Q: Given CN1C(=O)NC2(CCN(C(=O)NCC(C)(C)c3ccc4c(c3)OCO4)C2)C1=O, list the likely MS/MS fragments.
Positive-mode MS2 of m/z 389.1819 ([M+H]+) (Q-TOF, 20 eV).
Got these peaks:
389.1826  33
267.1461  5
220.0977  3
213.0987  15
196.0723  9
177.0917  10
170.0932  100
CCS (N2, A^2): 189.3
